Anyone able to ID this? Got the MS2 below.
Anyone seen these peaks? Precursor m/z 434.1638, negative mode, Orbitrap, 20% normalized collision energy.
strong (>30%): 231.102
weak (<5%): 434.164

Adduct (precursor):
[M-H]-
Elemental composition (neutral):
C22H29NO6S
Annotated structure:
CCCCc1cc(=O)oc2c(C)c(OC(C)C(=O)NC(CCSC)C(=O)O)ccc12
Compound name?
EiM07-16990
